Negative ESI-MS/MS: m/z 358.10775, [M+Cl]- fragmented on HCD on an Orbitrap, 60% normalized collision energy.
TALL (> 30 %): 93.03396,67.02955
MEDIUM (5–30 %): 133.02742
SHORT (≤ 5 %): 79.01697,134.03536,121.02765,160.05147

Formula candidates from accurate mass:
C17H17N5O2 (+0.4 ppm), C10H22F4N3O2P (-0.7 ppm), C14H26FNO2S2 (-1.7 ppm), C12H20F3N5S (-2.5 ppm), C12H17F4N5O (+4.4 ppm); 17 CHNOPSFCl formulas within 5 ppm
Empirical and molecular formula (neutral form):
C17H17N5O2
Fragmentation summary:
93.03396 C6H5O-, 67.02955 C3H3N2-
Structure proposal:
N#Cc1nc(COc2ccccc2)oc1NCCCn1ccnc1
